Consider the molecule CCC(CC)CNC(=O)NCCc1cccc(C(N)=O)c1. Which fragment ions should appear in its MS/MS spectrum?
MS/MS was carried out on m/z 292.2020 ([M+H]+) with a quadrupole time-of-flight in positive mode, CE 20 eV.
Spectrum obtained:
83.086|2
85.102|4
100.112|100
102.128|17
148.076|52
165.103|47
191.082|3
275.176|61
292.203|5
CCS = 165.9
